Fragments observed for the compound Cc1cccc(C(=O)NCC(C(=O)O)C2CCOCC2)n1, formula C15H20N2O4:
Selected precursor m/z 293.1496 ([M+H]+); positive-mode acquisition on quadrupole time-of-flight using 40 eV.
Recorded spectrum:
{"mz_array": [67.055,77.039,92.050,93.071,95.050,97.066,120.045,149.072],
 "intensity_array": [11,6,79,8,100,10,38,21],
 "assignment": ["C5H7+","C6H5+","C6H6N+","C7H9+","C6H7O+","C6H9O+","C7H6NO+","C8H9N2O+"]}
